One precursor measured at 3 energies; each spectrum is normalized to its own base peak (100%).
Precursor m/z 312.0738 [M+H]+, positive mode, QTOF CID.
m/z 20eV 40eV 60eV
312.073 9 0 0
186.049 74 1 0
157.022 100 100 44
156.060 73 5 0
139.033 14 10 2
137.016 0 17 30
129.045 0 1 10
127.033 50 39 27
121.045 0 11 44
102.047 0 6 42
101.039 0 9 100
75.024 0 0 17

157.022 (C8H7ClF+) dominates at low energy and 101.039 (C8H5+) at high energy.
{"fragments": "186.049 C9H10ClFN+, 157.022 C8H7ClF+, 156.060 C6H10N3S+, 139.033 C6H7N2S+, 137.016 C8H6Cl+, 127.033 C5H7N2S+, 121.045 C8H6F+, 101.039 C8H5+", "formula": "C14H15ClFN3S", "smiles": "CC(NCc1nnc(C2CC2)s1)c1c(F)cccc1Cl"}
